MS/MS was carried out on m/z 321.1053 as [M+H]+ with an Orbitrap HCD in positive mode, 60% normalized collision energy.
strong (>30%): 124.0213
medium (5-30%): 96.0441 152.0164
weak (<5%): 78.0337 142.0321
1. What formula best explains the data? C19H16N2OS
2. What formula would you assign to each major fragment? 152.0164 C7H6NOS+, 124.0213 C6H6NS+
3. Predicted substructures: amide, thioether, benzene ring, pyridine
4. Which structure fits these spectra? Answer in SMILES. O=C(CSc1ccccn1)N(c1ccccc1)c1ccccc1
